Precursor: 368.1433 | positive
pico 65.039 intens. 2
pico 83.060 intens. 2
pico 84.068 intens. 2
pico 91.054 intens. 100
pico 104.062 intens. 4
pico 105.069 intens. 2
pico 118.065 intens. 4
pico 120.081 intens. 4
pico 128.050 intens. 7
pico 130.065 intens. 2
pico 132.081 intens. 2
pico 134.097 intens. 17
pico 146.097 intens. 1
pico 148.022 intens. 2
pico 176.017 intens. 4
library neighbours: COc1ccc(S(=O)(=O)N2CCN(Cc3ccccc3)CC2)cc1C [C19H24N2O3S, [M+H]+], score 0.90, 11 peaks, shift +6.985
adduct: [M+H]+
formula: C20H21N3O2S
diagnostic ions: 91.054 = benzyl/tropylium
smiles: O=S(=O)(c1cccc2cccnc12)N1CCN(Cc2ccccc2)CC1
instrument: Bruker timsTOF Pro 2
collision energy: 60 eV
ccs: 186.0
